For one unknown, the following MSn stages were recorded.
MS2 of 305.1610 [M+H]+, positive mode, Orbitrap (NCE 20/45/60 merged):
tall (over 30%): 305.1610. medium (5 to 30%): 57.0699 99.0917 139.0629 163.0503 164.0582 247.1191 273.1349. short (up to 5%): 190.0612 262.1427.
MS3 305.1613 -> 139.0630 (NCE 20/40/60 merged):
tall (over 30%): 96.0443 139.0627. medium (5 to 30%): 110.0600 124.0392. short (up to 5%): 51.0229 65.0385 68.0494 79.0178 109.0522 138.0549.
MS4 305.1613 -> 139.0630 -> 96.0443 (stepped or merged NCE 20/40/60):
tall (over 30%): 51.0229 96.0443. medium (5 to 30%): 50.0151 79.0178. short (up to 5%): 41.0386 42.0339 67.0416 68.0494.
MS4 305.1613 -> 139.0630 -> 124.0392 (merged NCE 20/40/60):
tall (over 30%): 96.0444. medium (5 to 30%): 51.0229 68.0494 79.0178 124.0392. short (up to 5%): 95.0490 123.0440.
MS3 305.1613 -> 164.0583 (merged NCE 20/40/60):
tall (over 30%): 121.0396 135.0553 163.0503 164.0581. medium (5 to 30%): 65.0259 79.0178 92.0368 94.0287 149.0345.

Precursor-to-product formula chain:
C15H21N4O3+ -(C8H12N3O)-> C7H9NO2+ -(C2H3O)-> C5H6NO+
C15H21N4O3+ -(C8H12N3O)-> C7H9NO2+ -(CH3)-> C6H6NO2+
- Top-ranked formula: C15H20N4O3
- Annotated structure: COc1ccc(OC)c(Nc2nc(=O)c(C(C)(C)C)n[nH]2)c1
